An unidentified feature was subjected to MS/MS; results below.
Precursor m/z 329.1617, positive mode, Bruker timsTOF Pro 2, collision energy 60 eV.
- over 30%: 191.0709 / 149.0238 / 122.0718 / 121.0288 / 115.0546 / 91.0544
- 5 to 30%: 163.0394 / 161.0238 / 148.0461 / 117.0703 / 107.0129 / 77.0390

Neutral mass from [M+H]+: 329.1617 - 1.0073 = 328.1544 Da.
Candidates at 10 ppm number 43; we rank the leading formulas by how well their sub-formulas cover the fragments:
C17H20N4O3 +2.7 ppm, 96%
C14H21FN4O4 -0.8 ppm, 93%
C14H24N4O3S -7.6 ppm, 93%
C15H25N2O4P -2.3 ppm, 80%
C15H22F2N4S +3.4 ppm, 79%
We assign C17H20N4O3, which fits the MS/MS peaks best (+2.7 ppm; RDBE = 10).
MS2 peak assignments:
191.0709 C11H11O3+, loss of C6H10N4
163.0394 C9H7O3+, loss of C8H14N4
149.0238 C8H5O3+, loss of C9H16N4
122.0718 C6H8N3+, loss of C11H13NO3
121.0288 C7H5O2+, loss of C10H16N4O
117.0703 C9H9+, loss of C8H12N4O3
115.0546 C9H7+, loss of C8H14N4O3
107.0129 C6H3O2+, loss of C11H18N4O
91.0544 C7H7+, loss of C10H14N4O3; benzyl/tropylium
Each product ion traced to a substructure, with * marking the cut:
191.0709 *C(=O)c1ccc2c(c1O)OC(C)(C)C2
122.0718 *CCNc1ncccn1
These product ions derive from CC1(C)Cc2ccc(C(=O)NCCNc3ncccn3)c(O)c2O1, molecular formula C17H20N4O3.
